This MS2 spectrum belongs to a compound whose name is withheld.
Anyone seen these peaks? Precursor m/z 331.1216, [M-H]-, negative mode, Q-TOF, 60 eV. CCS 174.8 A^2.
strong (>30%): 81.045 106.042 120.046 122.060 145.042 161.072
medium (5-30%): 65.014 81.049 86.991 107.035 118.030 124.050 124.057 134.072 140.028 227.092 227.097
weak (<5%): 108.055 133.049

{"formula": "C16H20N4O2S", "smiles": "COc1ccc(CNC(=O)C(C)Sc2nc(C)cc(N)n2)cc1"}
